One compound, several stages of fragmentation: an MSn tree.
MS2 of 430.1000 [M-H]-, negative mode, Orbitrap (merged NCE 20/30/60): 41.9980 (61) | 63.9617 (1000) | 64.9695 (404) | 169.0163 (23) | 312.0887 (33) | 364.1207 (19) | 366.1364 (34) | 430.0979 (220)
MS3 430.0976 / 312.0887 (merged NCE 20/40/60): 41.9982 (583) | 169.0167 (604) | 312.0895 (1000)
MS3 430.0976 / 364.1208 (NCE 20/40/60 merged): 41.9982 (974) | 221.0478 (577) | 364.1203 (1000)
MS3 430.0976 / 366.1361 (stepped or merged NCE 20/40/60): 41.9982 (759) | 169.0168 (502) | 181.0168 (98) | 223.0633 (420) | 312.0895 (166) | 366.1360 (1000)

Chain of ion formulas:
C21H21ClN3O3S-, minus C4H6O2S gives C17H15ClN3O-
C21H21ClN3O3S-, minus H2O2S gives C21H19ClN3O-
C21H21ClN3O3S-, minus O2S gives C21H21ClN3O-
Best-fit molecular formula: C21H22ClN3O3S
Give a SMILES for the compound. O=C(NCCc1c[nH]c2ccccc12)c1ccc(Cl)c(N2CCCCS2(=O)=O)c1
